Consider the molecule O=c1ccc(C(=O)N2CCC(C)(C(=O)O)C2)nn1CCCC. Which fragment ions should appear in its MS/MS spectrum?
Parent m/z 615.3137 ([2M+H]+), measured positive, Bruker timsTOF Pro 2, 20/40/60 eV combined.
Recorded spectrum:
strong (>30%): 179.083 [C9H11N2O2+] 308.162 [C15H22N3O4+]
medium (5-30%): 262.153 [C14H20N3O2+]
weak (<5%): 84.079 [C5H10N+] 206.094 [C10H12N3O2+] 206.098 207.094
